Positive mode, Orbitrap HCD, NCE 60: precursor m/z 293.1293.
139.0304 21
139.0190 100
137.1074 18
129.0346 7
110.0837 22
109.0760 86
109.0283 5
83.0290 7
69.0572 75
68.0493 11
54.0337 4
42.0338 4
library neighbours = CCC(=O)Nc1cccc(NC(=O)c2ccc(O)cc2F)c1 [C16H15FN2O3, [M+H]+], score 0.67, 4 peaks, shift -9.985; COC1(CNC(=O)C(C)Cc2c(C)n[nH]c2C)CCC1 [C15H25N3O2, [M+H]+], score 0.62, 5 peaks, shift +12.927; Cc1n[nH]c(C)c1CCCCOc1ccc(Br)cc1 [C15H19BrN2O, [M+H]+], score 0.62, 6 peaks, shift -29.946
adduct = [M+H]+
candidate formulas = C13H19F3N2S (-0.3 ppm), C15H17FN2O3 (-1.0 ppm), C15H20ClF3 (+5.0 ppm); 18 CHNOPSFCl formulas within 5 ppm
formula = C15H17FN2O3
fragments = 139.0190 C7H4FO2+, 110.0837 C6H10N2+, 109.0760 C6H9N2+
rdbe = 8
class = Benzoic acids and derivatives
groups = carboxylic acid, benzene ring, pyrazole, aryl fluoride
smiles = Cc1n[nH]c(C)c1CCCOc1cc(C(=O)O)ccc1F
name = Acoramidis
